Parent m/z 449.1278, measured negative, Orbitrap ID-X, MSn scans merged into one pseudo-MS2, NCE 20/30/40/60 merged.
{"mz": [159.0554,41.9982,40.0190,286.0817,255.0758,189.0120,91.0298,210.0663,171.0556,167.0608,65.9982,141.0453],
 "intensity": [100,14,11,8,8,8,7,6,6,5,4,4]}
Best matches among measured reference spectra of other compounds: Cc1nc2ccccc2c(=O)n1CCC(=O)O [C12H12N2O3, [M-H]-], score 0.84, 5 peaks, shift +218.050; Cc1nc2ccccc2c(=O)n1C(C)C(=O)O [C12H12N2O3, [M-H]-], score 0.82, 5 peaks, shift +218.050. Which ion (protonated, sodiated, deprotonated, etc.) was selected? [M-H]-. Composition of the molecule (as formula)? C23H22N4O4S. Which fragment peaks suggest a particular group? 41.9982 = cyanate. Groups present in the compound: ester; amide; methoxy; thioether; benzene ring; indole; pyrimidine. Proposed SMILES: COC(=O)C(Cc1c[nH]c2ccccc12)NC(=O)CSCc1nc(=O)c2ccccc2[nH]1.
